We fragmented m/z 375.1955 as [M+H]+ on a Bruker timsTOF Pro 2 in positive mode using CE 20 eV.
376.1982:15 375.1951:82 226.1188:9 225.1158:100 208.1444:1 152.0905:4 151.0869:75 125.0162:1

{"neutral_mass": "374.1873", "formula": "C20H27ClN4O", "precursor_ion": "C20H28ClN4O+", "fragments": "225.1158 C12H18ClN2+; 151.0869 C8H11N2O+", "smiles": "Cc1n[nH]c(C(C)C)c1C(=O)N1CCCN(Cc2ccc(Cl)cc2)CC1"}
